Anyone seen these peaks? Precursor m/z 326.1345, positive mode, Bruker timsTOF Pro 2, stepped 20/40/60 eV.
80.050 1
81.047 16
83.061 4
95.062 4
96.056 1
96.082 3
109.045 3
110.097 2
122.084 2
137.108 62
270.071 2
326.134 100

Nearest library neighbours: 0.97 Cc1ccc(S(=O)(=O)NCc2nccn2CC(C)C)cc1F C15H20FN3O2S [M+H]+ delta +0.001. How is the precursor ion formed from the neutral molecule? [M+H]+. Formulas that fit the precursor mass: C15H17F6N (+2.2 ppm), C12H19ClF3N5 (-2.7 ppm), C15H20FN3O2S (+3.7 ppm), C10H21ClFN7S (+6.3 ppm); 47 CHNOPSFCl formulas within 10 ppm. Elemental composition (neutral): C15H20FN3O2S. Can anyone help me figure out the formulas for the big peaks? 109.045 C7H6F+, 83.061 C4H7N2+. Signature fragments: 109.045 = fluorobenzyl. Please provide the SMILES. Cc1cc(F)ccc1S(=O)(=O)NCc1nccn1CC(C)C.
